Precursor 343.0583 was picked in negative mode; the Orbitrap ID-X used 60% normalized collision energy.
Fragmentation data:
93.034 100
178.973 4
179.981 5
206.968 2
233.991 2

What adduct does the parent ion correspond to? [M-H]-
Molecular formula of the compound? C17H16N2O2S2
Structural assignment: CSc1ccc2nc(NC(=O)CCOc3ccccc3)sc2c1
